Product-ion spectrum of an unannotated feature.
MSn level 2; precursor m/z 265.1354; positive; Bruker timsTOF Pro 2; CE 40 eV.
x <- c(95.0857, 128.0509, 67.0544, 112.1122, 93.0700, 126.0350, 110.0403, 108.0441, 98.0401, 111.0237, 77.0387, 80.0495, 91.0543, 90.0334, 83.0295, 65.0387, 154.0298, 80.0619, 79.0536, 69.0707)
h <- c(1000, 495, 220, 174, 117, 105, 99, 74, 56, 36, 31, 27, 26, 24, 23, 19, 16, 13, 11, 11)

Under [M+H]+, neutral M equals 265.1354 - 1.0073 = 264.1281 Da.
13 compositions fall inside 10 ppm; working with C14H17FN2O2 (+2.7 ppm; RDBE 7).
MS2 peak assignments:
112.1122 C7H14N+, loss of C7H4FNO2
110.0403 C6H5FN+, loss of C8H13NO2
95.0857 C7H11+, loss of C7H7FN2O2
93.0700 C7H9+, loss of C7H9FN2O2
77.0387 C6H5+, loss of C8H13FN2O2; phenyl
67.0544 C5H7+, loss of C9H11FN2O2
Candidate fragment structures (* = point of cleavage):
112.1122 *NCC1(*)CCCCC1
95.0857 *CC1(*)CCCCC1
93.0700 *CC1(*)CCCCC1
67.0544 *CCCCC*
Our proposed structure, OC1(CNc2nc3c(F)cccc3o2)CCCCC1, matches the formula C14H17FN2O2.
